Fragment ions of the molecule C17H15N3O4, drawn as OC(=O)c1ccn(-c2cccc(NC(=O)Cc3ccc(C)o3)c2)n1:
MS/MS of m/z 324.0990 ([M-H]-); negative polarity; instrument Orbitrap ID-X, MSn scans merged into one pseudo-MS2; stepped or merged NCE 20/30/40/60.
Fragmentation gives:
Product m/z,intensity,ion
40.019,5,C2H2N-
41.998,37,CNO-
50.003,13,C3N-
65.014,4,C3HN2-
66.035,5,
67.030,22,C3H3N2-
91.030,3,
93.035,10,C6H5O-
107.062,11,
117.046,5,
133.041,44,
157.041,7,C9H5N2O-
158.072,46,C9H8N3-
184.052,100,C10H6N3O-
280.109,66,C16H14N3O2-
324.099,5,C17H14N3O4-
